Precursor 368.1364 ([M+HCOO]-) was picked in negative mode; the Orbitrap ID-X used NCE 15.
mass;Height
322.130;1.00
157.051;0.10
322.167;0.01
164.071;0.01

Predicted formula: C17H17N5O2
Assign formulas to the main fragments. 322.130 C17H16N5O2-
Unsaturation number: 12
Give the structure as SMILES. CCOc1cc(C2N=C(N)Nc3nc4ccccc4n32)ccc1O
